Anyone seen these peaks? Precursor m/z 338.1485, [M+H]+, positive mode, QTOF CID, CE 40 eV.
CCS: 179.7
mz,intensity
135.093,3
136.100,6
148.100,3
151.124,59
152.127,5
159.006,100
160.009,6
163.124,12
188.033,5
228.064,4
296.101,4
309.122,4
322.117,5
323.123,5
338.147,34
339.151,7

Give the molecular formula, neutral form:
C17H18F3N3O
Elucidated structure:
CC(C)c1nc2c(n1C)CCN(C(=O)c1c(F)cc(F)cc1F)C2
What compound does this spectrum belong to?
1-methyl-2-(propan-2-yl)-5-(2,4,6-trifluorobenzoyl)-1H,4H,5H,6H,7H-imidazo[4,5-c]pyridine
